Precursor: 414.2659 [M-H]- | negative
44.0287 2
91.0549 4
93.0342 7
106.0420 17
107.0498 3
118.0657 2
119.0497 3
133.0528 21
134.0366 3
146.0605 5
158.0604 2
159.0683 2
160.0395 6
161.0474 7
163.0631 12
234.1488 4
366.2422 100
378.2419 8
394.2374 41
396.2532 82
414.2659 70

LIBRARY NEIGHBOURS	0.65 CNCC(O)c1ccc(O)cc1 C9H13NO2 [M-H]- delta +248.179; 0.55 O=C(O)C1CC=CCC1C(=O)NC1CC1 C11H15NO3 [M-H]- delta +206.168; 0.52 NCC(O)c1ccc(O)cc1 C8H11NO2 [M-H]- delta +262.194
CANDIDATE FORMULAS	C20H40F3NO2S (0.0 ppm), C18H34F5N5 (-0.6 ppm), C26H33N5 (-1.0 ppm), C25H37NO4 (+2.2 ppm), C23H34FN5O (-3.8 ppm); 17 CHNOPSFCl formulas within 5 ppm
FORMULA	C25H37NO4
PRECURSOR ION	C25H36NO4-
RDBE	8
NAME	salmeterol
SMILES	OCc1cc(C(O)CNCCCCCCOCCCCc2ccccc2)ccc1O
INSTRUMENT	Orbitrap ID-X, MSn scans merged into one pseudo-MS2
COLLISION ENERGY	stepped or merged NCE 20/30/40/60
